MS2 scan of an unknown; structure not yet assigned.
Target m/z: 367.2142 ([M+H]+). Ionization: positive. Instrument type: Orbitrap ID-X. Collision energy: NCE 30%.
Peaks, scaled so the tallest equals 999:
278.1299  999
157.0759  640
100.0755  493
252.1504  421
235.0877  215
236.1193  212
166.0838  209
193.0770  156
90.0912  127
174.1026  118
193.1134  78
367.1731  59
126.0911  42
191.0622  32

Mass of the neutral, [M+H]+ basis: 367.2142 - 1.0073 = 366.2069 Da
20 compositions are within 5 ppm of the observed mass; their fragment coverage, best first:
C18H27FN4O3 +0.6 ppm, 94%
C19H31N2O3P -0.8 ppm, 91%
C21H26N4O2 +3.7 ppm, 87%
C20H31ClN2O2 -1.3 ppm, 72%
Anyone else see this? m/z 174.1026 fits C10H12N3+ from C18H27FN4O3 but nothing from C19H31N2O3P.
C18H27FN4O3 accounts for the largest share of fragment intensity and is selected (+0.6 ppm, RDBE 7).
Fragment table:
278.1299 C14H17FN3O2+, loss of C4H11NO
252.1504 C13H19FN3O+, loss of C5H9NO2
236.1193 C12H15FN3O+, loss of C6H13NO2
235.0877 C12H12FN2O2+, loss of C6H16N2O
193.0770 C10H10FN2O+, loss of C8H18N2O2
157.0759 C10H9N2+, loss of C8H19FN2O3
100.0755 C5H10NO+, loss of C13H18FN3O2
Putative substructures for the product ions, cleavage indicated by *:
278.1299 *C(=O)Nc1cc(F)ccc1N1CCCN(C(C)=O)CC1
252.1504 *Nc1cc(F)ccc1N1CCCN(C(C)=O)CC1
193.0770 *c1ccc(F)cc1NC(=O)NC(*)(C)C
Hence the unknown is N(C(=O)NC(C)(C)CO)c1cc(F)ccc1N1CCCN(C(C)=O)CC1, corresponding to C18H27FN4O3.
